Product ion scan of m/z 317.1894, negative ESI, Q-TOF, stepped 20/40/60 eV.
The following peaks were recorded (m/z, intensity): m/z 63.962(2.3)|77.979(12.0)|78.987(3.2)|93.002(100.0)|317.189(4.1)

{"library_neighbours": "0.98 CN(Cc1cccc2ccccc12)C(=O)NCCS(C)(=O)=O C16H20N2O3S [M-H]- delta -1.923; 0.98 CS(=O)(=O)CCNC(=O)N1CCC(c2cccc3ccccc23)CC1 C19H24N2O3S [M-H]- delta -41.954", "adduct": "[M-H]-", "candidate_formulas": "C15H30N2O3S (-3.3 ppm), C13H24F2N6O (-4.1 ppm), C11H26N8OS (+5.2 ppm), C23H26O (-5.3 ppm); 16 CHNOPSFCl formulas within 10 ppm", "formula": "C15H30N2O3S", "smiles": "CC(C)CCC1CCCCN1C(=O)NC(C)CS(C)(=O)=O"}
